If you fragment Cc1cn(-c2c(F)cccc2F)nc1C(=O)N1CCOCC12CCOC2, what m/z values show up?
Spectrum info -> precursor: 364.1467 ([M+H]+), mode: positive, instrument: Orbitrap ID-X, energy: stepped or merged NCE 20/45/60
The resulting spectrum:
intense (>30%)	239.063
moderate (5-30%)	54.034 83.049 140.030 173.051 174.066 221.052 364.146
